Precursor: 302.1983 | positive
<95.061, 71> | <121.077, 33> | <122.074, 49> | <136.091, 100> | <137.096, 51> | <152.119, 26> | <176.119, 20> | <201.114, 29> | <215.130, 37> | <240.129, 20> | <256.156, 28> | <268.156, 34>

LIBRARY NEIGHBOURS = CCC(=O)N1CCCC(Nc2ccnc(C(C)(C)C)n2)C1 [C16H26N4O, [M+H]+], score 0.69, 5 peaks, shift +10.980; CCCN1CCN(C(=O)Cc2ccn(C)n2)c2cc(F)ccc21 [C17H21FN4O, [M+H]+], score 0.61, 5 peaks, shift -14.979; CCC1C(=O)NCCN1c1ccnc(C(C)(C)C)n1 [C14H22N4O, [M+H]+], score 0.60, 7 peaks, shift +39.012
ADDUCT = [M+H]+
NEUTRAL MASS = 301.1903
CANDIDATE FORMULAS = C8H25ClFN9 (+1.6 ppm), C16H23N5O (+2.5 ppm), C11H23F4N5 (+6.9 ppm), C15H27NO5 (+7.0 ppm); 10 CHNOPSFCl formulas within 10 ppm
FORMULA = C16H23N5O
FRAGMENTS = 268.156 C15H18N5+; 256.156 C14H18N5+; 122.074 C6H8N3+; 121.077 C7H9N2+; 95.061 C5H7N2+
SMILES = Cn1nccc1C1OCCC1Nc1cc(C(C)(C)C)ncn1
NAME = 6-tert-butyl-N-[(2S,3S)-2-(1-methyl-1H-pyrazol-5-yl)oxolan-3-yl]pyrimidin-4-amine
INSTRUMENT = Bruker timsTOF Pro 2
COLLISION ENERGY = 60 eV
CCS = 170.3
